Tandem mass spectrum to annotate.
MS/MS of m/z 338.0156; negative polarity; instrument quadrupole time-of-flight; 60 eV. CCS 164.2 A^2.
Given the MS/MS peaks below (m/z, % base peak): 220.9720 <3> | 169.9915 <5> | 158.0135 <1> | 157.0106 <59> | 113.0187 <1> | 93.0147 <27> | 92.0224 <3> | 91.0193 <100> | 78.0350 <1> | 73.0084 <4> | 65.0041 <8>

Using [M-H]-, the arithmetic 338.0156 + 1.0073 gives 339.0229 Da for M.
Formula: C11H11F2NO7S, +1.3 ppm, RDBE 6 (one of 106 candidates at 10 ppm).
Reading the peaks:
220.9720 C7H3F2O4S-, loss of C4H7NO3
169.9915 C6H4NO3S-, loss of C5H6F2O4
157.0106 C7H3F2O2-, loss of C4H7NO5S
93.0147 C6H2F-, loss of C5H8FNO7S
91.0193 C6H3O-, loss of C5H7F2NO6S
73.0084 C6H-, loss of C5H9F2NO7S
65.0041 CH2FO2-, loss of C10H8FNO5S
Fragment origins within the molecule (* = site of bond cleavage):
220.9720 *S(=O)(=O)c1ccc2c(c1)OC(F)(F)O2
157.0106 *c1ccc2c(c1)OC(F)(F)O2
The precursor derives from (2S,3S)-2-(2,2-difluoro-1,3-dioxaindane-5-sulfonamido)-3-hydroxybutanoic acid (C11H11F2NO7S), SMILES CC(O)C(NS(=O)(=O)c1ccc2c(c1)OC(F)(F)O2)C(=O)O.
